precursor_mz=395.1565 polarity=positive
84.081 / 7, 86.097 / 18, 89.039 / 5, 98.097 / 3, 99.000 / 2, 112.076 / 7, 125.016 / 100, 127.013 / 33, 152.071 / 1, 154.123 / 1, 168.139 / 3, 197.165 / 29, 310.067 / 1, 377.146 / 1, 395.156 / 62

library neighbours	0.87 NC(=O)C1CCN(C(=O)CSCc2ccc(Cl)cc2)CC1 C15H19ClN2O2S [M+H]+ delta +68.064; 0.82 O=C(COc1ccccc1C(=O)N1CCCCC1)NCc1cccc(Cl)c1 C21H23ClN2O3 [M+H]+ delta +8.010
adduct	[M+H]+
candidate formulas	C16H30Cl2F2O4 (+0.8 ppm), C15H24F2N4O4S (+1.5 ppm), C20H27ClN2O2S (+2.7 ppm), C15H27ClF4N2OS (+6.0 ppm); 135 CHNOPSFCl formulas within 10 ppm
formula	C20H27ClN2O2S
smiles	O=C(CSCc1ccc(Cl)cc1)N1CCCC(C(=O)N2CCCCC2)C1
name	2-{[(4-chlorophenyl)methyl]sulfanyl}-1-[3-(piperidine-1-carbonyl)piperidin-1-yl]ethan-1-one
instrument	Bruker timsTOF Pro 2
collision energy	20/40/60 eV combined
ccs	189.0
